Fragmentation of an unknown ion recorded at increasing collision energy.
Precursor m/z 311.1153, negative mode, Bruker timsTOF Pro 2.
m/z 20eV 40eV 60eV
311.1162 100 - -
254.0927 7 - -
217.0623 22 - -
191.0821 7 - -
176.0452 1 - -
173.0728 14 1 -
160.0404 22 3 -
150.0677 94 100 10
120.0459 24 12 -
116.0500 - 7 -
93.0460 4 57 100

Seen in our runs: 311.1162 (C16H15N4O3-) tops the low-energy scan, 93.0460 (C5H5N2-) tops the high-energy scan.
- Selected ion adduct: [M-H]-
- Assign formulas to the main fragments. 217.0623 C11H9N2O3-, 173.0728 C10H9N2O-, 160.0404 C9H6NO2-, 150.0677 C7H8N3O-, 120.0459 C7H6NO-, 93.0460 C5H5N2-
- Anyone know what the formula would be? C16H16N4O3
- Proposed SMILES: O=C(CNC(=O)c1ccccc1)NCC(=O)Nc1cccnc1
